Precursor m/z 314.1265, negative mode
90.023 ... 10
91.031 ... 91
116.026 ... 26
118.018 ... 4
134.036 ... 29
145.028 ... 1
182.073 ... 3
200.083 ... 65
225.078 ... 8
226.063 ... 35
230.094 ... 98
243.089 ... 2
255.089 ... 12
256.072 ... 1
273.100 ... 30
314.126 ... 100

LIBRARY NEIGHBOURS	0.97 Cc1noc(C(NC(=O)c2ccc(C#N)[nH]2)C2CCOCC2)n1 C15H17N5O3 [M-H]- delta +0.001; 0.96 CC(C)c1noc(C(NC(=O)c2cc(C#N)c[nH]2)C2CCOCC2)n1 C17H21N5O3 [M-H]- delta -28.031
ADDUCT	[M-H]-
CANDIDATE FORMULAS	C8H23ClN7O2P (-0.5 ppm), C15H17N5O3 (+2.0 ppm), C9H18N9O2P (+5.3 ppm); 36 CHNOPSFCl formulas within 10 ppm
FORMULA	C15H17N5O3
SMILES	Cc1noc(C(NC(=O)c2cc(C#N)c[nH]2)C2CCOCC2)n1
NAME	4-cyano-N-[(3-methyl-1,2,4-oxadiazol-5-yl)(oxan-4-yl)methyl]-1H-pyrrole-2-carboxamide
INSTRUMENT	Bruker timsTOF Pro 2
COLLISION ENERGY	20/40/60 eV combined
CCS	182.1
